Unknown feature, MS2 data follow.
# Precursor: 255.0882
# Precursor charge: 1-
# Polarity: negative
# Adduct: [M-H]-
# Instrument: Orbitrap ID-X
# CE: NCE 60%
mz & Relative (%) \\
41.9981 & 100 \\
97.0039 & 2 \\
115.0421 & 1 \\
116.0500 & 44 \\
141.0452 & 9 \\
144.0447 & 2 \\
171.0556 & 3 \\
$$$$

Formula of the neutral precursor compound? C13H12N4O2
Canonical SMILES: Cc1noc(CNC(=O)c2cc3ccccc3[nH]2)n1
